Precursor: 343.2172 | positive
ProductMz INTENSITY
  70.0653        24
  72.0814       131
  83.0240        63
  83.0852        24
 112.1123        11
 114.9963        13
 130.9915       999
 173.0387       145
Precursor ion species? [M+H]+. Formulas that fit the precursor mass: C16H27F5N2 (+1.4 ppm), C14H24F2N8 (+2.1 ppm), C16H30N4O2S (+2.9 ppm), C15H32ClFN2O3 (+4.0 ppm), C9H27FN10OS (+7.4 ppm); 28 CHNOPSFCl formulas within 10 ppm. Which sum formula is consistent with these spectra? C16H30N4O2S. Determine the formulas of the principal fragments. 130.9915 C3H3N2O2S+, 72.0814 C4H10N+. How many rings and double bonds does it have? 4. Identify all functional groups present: tertiary amine; sulfonamide; pyrazole. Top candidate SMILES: CC(C)n1cc(S(=O)(=O)N(CCN(C)C)C2CCCCC2)cn1. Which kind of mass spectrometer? Bruker timsTOF Pro 2. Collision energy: 60 eV. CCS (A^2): 183.2.
